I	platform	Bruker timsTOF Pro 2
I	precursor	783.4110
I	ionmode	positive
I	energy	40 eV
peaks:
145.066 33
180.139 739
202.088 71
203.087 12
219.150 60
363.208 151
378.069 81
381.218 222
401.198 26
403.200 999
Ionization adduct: [2M+Na]+
What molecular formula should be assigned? C23H28N2O3
From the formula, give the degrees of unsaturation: 11
Translate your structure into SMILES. Cc1ccc(CC(CO)CNC(=O)CNC(=O)c2ccc3c(c2)CCC3)cc1
Compound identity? 2-[(2,3-dihydro-1H-inden-5-yl)formamido]-N-{3-hydroxy-2-[(4-methylphenyl)methyl]propyl}acetamide
